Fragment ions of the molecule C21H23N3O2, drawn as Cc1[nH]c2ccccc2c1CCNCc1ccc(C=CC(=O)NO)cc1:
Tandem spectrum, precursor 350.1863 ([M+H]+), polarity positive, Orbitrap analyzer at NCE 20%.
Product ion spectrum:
intense, above 30% of base peak | 158.096 [C11H12N+]
moderate, 5-30% | 176.070 [C10H10NO2+]
faint, below 5% | 146.096 [C10H12N+],333.159 [C21H21N2O2+]
